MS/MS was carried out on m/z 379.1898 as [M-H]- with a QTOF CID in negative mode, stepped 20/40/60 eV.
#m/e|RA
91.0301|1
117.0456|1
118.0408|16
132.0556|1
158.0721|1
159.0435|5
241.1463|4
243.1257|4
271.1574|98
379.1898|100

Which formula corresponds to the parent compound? C20H24N6O2. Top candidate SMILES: Cc1nc(C(=O)N2CCC(C3OCCC3Nc3ccc(C#N)cn3)CC2)c[nH]1.
